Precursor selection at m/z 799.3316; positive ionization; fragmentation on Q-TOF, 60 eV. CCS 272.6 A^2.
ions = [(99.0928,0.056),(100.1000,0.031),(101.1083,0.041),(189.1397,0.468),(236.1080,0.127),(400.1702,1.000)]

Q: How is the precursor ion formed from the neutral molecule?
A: [2M+H]+
Q: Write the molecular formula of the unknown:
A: C21H25N3O3S
Q: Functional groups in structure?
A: amide; sulfone; tertiary amine; benzene ring; piperazine
Q: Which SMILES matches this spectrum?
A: CN1CCN(C(C(=O)Nc2ccc3c(c2)S(=O)(=O)CC3)c2ccccc2)CC1
